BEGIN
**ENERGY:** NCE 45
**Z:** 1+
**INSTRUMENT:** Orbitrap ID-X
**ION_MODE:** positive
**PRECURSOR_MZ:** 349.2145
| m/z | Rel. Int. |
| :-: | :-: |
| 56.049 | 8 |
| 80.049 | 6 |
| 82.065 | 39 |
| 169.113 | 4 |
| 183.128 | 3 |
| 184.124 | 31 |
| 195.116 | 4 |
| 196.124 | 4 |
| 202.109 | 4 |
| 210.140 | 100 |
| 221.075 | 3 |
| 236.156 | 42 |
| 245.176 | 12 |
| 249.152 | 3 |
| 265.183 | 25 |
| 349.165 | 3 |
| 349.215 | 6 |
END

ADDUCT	[M+H]+
CANDIDATE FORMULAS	C17H25FN6O (-0.5 ppm), C17H33FN2S2 (+0.9 ppm), C9H27ClF2N10 (-1.3 ppm), C16H32N2O4S (-3.0 ppm); 16 CHNOPSFCl formulas within 5 ppm
FORMULA	C17H25FN6O
FRAGMENTS	236.156 C13H19FN3+, 210.140 C11H17FN3+, 82.065 C5H8N+
RDBE	8
SMILES	Cc1nc(CN2CCN(c3nc(C(C)(C)C)nc(C)c3F)CC2)no1
